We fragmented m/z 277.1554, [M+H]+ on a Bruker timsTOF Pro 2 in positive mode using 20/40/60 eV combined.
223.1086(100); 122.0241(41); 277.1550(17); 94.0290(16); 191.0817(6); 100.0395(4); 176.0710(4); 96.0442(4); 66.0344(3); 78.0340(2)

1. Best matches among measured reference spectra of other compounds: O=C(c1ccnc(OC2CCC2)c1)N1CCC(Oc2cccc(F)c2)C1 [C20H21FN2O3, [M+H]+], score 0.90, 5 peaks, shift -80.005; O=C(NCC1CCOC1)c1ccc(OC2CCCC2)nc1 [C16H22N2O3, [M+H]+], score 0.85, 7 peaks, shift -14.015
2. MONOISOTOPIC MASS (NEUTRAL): 276.1474
3. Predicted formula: C15H20N2O3
4. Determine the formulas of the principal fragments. 223.1086 C11H15N2O3+; 191.0817 C10H11N2O2+; 122.0241 C6H4NO2+; 100.0395 C4H6NO2+; 94.0290 C5H4NO+
5. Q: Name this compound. 2-cyclobutoxy-4-[(3S)-3-methoxypyrrolidine-1-carbonyl]pyridine
6. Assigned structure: n1ccc(C(=O)N2CCC(OC)C2)cc1OC1CCC1
